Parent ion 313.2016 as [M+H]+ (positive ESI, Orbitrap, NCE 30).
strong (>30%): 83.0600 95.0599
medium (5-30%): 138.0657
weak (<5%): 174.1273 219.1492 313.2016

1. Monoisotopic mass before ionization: 312.1950
2. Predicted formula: C18H24N4O
3. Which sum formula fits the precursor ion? C18H25N4O+
4. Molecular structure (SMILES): Cc1[nH]ncc1CNC(=O)NC1CCC(c2ccccc2)CC1
